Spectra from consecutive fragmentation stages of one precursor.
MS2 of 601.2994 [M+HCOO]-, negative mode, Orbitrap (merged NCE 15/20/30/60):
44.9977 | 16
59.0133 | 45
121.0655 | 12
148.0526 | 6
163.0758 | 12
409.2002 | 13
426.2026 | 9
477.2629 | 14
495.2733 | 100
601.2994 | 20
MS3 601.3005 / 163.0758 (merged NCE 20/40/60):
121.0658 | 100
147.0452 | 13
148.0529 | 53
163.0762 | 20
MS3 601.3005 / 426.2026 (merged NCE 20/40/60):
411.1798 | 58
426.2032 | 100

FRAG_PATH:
C33H45O10-, minus C23H34O8 gives C10H11O2-
C33H45O10-, minus C8H15O4 gives C25H30O6-
FORMULA: C32H44O8
SMILES: CC1(C)C(=O)C(O)=CC2C1=CCC1C2(C)C(=O)CC2(C)C(C(C)(O)C(=O)C=CC(C)(C)OC(C)=O)C(O)CC12C
NAME: Cucurbitacin E
MAIN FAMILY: Cucurbitaceae
